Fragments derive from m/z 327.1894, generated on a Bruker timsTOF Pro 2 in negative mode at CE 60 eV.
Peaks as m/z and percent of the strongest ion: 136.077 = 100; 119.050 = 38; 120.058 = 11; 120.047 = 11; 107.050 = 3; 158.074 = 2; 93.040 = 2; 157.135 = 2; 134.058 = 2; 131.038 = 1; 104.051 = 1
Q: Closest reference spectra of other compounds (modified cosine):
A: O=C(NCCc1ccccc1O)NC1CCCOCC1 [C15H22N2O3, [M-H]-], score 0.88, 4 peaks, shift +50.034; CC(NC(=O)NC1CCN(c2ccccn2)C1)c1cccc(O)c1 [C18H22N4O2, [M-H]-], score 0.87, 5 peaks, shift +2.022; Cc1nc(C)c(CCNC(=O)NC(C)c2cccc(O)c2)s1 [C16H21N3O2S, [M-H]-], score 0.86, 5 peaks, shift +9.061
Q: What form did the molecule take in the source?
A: [M-H]-
Q: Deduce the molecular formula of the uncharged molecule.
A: C17H26F2N2O2
Q: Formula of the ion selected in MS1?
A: C17H25F2N2O2-
Q: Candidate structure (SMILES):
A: CNC(CC(C)(C)C)C(=O)NC(C)c1cccc(OC(F)F)c1
